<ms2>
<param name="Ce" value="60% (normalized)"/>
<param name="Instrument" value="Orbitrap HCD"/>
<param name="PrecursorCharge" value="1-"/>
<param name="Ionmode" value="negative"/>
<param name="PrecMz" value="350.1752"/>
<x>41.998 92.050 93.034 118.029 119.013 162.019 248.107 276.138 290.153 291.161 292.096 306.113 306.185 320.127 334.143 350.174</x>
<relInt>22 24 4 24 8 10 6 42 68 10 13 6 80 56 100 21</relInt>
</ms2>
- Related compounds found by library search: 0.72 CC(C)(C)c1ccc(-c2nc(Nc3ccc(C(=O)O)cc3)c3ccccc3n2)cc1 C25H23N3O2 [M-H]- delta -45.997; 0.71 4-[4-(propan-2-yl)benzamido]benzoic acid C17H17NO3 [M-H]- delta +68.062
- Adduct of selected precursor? [M-H]-
- Deduce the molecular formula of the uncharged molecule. C22H25NO3
- Proposed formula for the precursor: C22H24NO3-
- Top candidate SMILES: CC1(C)CCC(C)(C)c2ccc(C(=O)Nc3ccc(C(=O)O)cc3)cc21
- Which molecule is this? 4-{[(5,5,8,8-Tetramethyl-5,6,7,8-tetrahydronaphthalen-2-yl)carbonyl]amino}benzoic acid
